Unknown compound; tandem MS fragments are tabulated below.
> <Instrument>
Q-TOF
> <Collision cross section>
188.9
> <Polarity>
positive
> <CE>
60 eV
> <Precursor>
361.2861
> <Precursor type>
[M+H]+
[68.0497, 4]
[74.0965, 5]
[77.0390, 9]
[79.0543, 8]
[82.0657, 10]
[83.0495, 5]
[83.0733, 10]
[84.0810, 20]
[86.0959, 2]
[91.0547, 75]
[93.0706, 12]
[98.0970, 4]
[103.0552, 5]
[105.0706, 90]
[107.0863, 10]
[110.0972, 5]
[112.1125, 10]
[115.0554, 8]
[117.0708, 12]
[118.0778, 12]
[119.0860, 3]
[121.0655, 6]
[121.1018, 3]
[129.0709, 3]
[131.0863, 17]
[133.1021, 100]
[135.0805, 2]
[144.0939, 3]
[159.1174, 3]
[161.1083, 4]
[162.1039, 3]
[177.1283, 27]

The [M+H]+ assignment implies a neutral mass of 361.2861 - 1.0073 = 360.2788 Da.
11 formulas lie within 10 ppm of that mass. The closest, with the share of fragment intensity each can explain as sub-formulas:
C22H36N2O2 +3.2 ppm, 100%
C17H34F2N6 -6.9 ppm, 24%
C15H33FN8O +7.5 ppm, 25%
C27H36 -8.0 ppm, 76%
m/z 177.1283 -> C12H17O+ (from C22H36N2O2); no match within C27H36.
On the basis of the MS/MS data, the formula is C22H36N2O2 (+3.2 ppm; 6 rings and double bonds).
Product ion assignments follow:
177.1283 C12H17O+, loss of C10H20N2O
133.1021 C10H13+, loss of C12H24N2O2
131.0863 C10H11+, loss of C12H26N2O2
105.0706 C8H9+, loss of C14H28N2O2
93.0706 C7H9+, loss of C15H28N2O2
91.0547 C7H7+, loss of C15H30N2O2
84.0810 C5H10N+, loss of C17H27NO2; tetrahydropyridinium (piperidine type)
Name: 2-(3-tert-butylphenoxy)-1-[4-(diethylamino)piperidin-1-yl]propan-1-one; Formula: C22H36N2O2; SMILES: c1ccc(C(C)(C)C)cc1OC(C)C(=O)N1CCC(N(CC)CC)CC1
This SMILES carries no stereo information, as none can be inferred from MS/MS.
